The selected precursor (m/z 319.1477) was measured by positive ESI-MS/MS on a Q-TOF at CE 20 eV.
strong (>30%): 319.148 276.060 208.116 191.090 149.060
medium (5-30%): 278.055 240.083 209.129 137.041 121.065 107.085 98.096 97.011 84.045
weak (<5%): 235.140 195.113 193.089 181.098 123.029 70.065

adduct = [M+H]+
precursor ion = C17H23N2O2S+
diagnostic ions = 70.065 = pyrrolinium (proline/pyrrolidine immonium)
formula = C17H22N2O2S
groups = amide; lactam; thiophene
name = (5R)-5-{2-[2-(thiophen-2-yl)ethenyl]azepane-1-carbonyl}pyrrolidin-2-one
smiles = O=C1CCC(C(=O)N2CCCCCC2C=Cc2cccs2)N1
